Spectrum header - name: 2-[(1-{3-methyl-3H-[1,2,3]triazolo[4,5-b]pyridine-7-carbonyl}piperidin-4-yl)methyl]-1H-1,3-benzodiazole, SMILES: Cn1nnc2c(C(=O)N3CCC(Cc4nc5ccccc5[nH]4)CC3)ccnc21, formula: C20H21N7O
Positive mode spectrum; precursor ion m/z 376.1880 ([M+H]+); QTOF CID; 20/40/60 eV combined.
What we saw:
BEGIN PEAKS
[78.0346,0.07] <C5H4N+>
[80.0502,0.06] <C5H6N+>
[105.0454,0.05]
[107.0610,0.05]
[131.0608,0.07] <C8H7N2+>
[132.0686,0.12] <C8H8N2+>
[133.0406,0.10]
[135.0557,0.16]
[145.0765,0.05] <C9H9N2+>
[157.0761,0.02] <C10H9N2+>
[161.0464,0.10] <C7H5N4O+>
[169.0766,0.04] <C11H9N2+>
[171.0921,0.07] <C11H11N2+>
[183.0915,0.02] <C12H11N2+>
[199.1233,0.16] <C13H15N2+>
[216.1137,0.05] <C12H14N3O+>
[376.1895,1.00] <C20H22N7O+>
END PEAKS
CCS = 188.1
